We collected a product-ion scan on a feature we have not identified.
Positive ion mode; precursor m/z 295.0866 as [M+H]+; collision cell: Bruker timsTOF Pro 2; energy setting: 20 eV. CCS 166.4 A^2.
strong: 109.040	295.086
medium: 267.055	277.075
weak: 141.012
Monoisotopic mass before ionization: 294.0787. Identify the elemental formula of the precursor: C12H15N4O3S+. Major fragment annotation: 277.075 C12H13N4O2S+; 267.055 C10H11N4O3S+; 141.012 C5H5N2OS+; 109.040 C5H5N2O+. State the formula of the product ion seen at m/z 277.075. C12H13N4O2S+. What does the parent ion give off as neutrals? H2O (water) to 277.075, C2H4 (ethylene) to 267.055. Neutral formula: C12H14N4O3S. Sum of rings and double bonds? 8. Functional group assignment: ester; amide; pyrazole; thiazole. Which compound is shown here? ethyl 4-methyl-2-(1-methyl-1H-pyrazole-3-amido)-1,3-thiazole-5-carboxylate. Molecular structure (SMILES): CCOC(=O)c1sc(NC(=O)c2ccn(C)n2)nc1C.
